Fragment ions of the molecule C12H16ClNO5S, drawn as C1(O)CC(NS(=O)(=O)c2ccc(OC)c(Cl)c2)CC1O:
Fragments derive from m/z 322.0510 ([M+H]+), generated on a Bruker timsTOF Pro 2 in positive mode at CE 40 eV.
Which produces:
strong (>30%): 157.006 141.011 [C7H6ClO+] 125.988 83.050 [C5H7O+] 77.039 [C6H5+] 111.000 [C6H4Cl+] 204.972 [C7H6ClO3S+]
medium (5-30%): 169.016 113.015 [C6H6Cl+] 106.043 152.107 182.095
weak (<5%): 113.019
Collision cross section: 242.4
